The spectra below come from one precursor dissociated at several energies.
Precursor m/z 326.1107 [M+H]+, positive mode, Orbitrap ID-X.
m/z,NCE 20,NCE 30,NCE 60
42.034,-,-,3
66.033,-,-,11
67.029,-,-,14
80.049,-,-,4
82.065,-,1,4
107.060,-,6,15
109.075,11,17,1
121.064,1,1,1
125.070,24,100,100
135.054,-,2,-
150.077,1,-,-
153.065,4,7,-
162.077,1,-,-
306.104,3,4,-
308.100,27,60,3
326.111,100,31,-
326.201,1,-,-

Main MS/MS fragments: 308.100 C15H13F3N3O+; 107.060 C6H7N2+
Anyone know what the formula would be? C15H14F3N3O2
Propose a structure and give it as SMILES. COc1ccc(C(F)(F)F)cc1NC(=O)c1nc(C)cc(C)n1
